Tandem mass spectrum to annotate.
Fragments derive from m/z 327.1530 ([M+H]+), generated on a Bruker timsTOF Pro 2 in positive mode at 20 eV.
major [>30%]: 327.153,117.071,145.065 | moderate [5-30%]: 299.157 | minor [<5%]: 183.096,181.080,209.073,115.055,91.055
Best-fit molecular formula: C19H22N2OS. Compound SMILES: Cc1csc(C2CCN(C(=O)C3(c4ccccc4)CC3)CC2)n1.
